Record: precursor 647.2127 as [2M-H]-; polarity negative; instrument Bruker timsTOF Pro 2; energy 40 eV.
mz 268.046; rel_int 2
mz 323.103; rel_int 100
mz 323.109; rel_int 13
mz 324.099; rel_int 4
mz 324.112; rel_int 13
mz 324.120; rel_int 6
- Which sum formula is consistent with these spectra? C18H16N2O4
